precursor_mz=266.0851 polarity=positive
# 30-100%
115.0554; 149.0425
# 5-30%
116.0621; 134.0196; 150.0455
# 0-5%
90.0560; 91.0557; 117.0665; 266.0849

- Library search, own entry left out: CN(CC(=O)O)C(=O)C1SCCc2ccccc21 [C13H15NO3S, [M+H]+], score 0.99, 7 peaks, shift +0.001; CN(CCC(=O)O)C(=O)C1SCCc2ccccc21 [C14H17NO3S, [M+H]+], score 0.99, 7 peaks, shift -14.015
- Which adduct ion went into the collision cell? [M+H]+
- Formulas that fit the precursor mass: C13H15NO3S (+2.1 ppm), C10H14ClF2N3O (-5.7 ppm), C8H15F4NO2S (+7.0 ppm), C9H15NO8 (-7.3 ppm), C5H14ClF2N5O3 (+9.4 ppm); 20 CHNOPSFCl formulas within 10 ppm
- Give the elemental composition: C13H15NO3S
- Peak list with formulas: 149.0425 C9H9S+, 134.0196 C8H6S+, 115.0554 C9H7+, 90.0560 C3H8NO2+
- Unsaturation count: 7
- What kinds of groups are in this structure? carboxylic acid; amide; thioether; benzene ring
- Which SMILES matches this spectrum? CC(NC(=O)C1SCCc2ccccc21)C(=O)O
- Instrument: Bruker timsTOF Pro 2
- Energy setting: stepped 20/40/60 eV
- Collision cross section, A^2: 155.0
